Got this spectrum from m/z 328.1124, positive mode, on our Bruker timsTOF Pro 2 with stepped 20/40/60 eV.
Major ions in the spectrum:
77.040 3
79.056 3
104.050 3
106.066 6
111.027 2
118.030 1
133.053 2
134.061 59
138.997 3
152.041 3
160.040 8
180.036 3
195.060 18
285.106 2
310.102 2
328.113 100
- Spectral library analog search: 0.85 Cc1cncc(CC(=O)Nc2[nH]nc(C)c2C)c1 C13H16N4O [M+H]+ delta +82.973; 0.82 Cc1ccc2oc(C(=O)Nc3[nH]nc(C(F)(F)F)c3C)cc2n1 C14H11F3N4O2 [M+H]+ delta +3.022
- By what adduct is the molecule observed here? [M+H]+
- Formula: C17H17N3O2S
- Major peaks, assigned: 195.060 C9H11N2OS+, 180.036 C8H8N2OS+, 160.040 C9H6NO2+, 138.997 C5H3N2OS+, 134.061 C8H8NO+, 106.066 C7H8N+
- Best-matching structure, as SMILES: Cc1ccc2oc(C(=O)Nc3nc4c(s3)CCC4(C)C)cc2n1
